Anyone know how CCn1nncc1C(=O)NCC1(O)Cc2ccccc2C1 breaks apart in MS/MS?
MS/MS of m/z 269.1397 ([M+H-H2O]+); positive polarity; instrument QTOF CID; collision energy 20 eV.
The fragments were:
103.055: 5, 124.052: 35, 128.062: 5, 129.071: 100, 153.078: 33, 269.143: 3
CCS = 164.3
